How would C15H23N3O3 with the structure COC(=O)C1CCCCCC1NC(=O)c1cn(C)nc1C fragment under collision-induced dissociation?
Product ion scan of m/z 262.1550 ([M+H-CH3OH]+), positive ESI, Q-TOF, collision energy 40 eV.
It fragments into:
# big peaks
123.0559 [C6H7N2O+]
# mid-size peaks
67.0549 [C5H7+],95.0862 [C7H11+]
# small peaks
93.0704 [C7H9+]
